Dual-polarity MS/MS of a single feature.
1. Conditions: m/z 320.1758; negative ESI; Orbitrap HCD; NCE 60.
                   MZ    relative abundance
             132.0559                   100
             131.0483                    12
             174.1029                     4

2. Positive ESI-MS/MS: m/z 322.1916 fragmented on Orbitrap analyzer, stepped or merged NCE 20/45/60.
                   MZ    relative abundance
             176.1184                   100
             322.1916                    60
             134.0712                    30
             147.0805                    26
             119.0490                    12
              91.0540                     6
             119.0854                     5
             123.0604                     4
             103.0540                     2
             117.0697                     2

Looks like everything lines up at 321.1831 from 320.1758 as [M-H]-, 321.1843 from 322.1916 as [M+H]+ neutral.
{"formula": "C20H23N3O", "fragments": "from the [M+H]+ precursor, 176.1184 C10H14N3+; 147.0805 C10H11O+; 134.0712 C7H8N3+; 119.0490 C8H7O+; 91.0540 C7H7+", "smiles": "C=CCc1cccc(CNc2nc3ccccc3n2CCC)c1O"}
